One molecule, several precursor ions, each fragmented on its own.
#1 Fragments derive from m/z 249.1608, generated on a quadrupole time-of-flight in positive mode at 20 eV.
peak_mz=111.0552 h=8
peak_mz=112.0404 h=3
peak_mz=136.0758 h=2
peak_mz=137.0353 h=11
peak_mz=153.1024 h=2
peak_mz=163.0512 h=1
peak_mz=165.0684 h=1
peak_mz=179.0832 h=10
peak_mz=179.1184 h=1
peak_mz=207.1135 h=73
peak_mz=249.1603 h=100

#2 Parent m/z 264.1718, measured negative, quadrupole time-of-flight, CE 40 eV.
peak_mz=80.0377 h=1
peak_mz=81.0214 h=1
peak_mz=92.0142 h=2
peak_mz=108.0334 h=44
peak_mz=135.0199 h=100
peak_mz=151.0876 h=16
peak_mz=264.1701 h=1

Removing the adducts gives 265.1801 from 249.1608 as [M+H-NH3]+, 265.1791 from 264.1718 as [M-H]-.
{"formula": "C14H23N3O2", "fragments": "from the [M-H]- precursor, 151.0876 C8H11N2O-; 135.0199 C6H3N2O2-; 108.0334 C5H4N2O-", "smiles": "CCCOc1cncc(NC(=O)C(C)(N)CCC)c1"}
